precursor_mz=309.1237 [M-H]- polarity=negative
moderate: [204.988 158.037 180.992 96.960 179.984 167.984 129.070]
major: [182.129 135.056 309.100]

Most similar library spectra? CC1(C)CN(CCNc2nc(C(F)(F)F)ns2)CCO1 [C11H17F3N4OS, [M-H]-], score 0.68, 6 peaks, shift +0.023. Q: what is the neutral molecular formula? C18H18N2O3. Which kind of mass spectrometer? Orbitrap ID-X. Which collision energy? 45% (normalized).
